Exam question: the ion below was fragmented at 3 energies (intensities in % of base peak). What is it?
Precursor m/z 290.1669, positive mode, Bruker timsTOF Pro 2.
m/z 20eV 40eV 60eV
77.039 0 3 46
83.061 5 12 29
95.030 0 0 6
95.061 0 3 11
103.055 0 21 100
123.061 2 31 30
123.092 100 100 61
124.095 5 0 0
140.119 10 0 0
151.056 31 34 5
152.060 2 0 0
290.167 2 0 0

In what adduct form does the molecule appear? [M+H]+
For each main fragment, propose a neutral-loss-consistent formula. 151.056 C9H8FO+; 140.119 C7H14N3+; 123.061 C8H8F+; 103.055 C8H7+; 83.061 C4H7N2+
What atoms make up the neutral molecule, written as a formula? C16H20FN3O
Name: 6-fluoro-N-[1-(1-methyl-1H-imidazol-2-yl)propyl]-3,4-dihydro-2H-1-benzopyran-4-amine
Putative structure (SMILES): CCC(NC1CCOc2ccc(F)cc21)c1nccn1C
